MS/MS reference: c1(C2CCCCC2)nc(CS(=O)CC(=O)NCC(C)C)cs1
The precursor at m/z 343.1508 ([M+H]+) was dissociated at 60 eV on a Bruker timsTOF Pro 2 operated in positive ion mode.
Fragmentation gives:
[70.9956,18]|[83.0861,16] (C6H11+)|[98.0063,18] (C4H4NS+)|[99.0138,7] (C4H5NS+)|[100.0220,11] (C4H6NS+)|[106.0661,3]|[110.0968,18]|[112.0221,7] (C5H6NS+)|[113.0298,3] (C5H7NS+)|[120.0810,3]|[124.0217,3] (C6H6NS+)|[125.0300,4] (C6H7NS+)|[126.0372,5] (C6H8NS+)|[138.0379,15] (C7H8NS+)|[146.0972,4]|[147.1042,3]|[148.1128,14]|[152.0533,10] (C8H10NS+)|[180.0846,27] (C10H14NS+)|[181.0924,100] (C10H15NS+)
